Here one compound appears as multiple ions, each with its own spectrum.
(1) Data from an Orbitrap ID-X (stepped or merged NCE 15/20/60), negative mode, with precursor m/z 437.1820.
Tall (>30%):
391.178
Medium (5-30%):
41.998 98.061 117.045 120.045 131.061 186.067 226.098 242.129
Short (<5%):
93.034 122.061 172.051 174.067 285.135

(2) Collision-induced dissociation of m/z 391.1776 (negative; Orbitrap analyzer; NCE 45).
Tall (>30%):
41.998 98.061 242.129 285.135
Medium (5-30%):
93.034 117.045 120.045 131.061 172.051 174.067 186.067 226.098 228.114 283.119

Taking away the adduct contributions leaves 392.1838 from 437.1820 as [M+HCOO]-, 392.1849 from 391.1776 as [M-H]-.
{"formula": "C22H24N4O3", "fragments": "from the [M+HCOO]- precursor, 391.178 C22H23N4O3-; 120.045 C7H6NO-; 117.045 C7H5N2-; 98.061 C5H8NO-; 41.998 CNO-", "smiles": "COc1ccccc1CNC(=O)C1CCCN(C(=O)c2ccc3[nH]ncc3c2)C1"}
